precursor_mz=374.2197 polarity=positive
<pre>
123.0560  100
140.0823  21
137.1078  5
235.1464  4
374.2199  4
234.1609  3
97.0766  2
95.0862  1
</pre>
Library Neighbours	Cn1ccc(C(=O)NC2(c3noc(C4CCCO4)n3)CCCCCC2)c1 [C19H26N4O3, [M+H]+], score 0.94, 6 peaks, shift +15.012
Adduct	[M+H]+
Neutral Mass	373.2114
Formula	C19H27N5O3
Fragments	140.0823 C6H10N3O+, 137.1078 C8H13N2+, 123.0560 C6H7N2O+
Smiles	Cc1c(C(=O)NC2(c3noc(C4CCOC4)n3)CCCCCC2)cnn1C
Name	1,5-dimethyl-N-{1-[5-(oxolan-3-yl)-1,2,4-oxadiazol-3-yl]cycloheptyl}-1H-pyrazole-4-carboxamide
Instrument	Bruker timsTOF Pro 2
Collision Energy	stepped 20/40/60 eV
Ccs	191.5
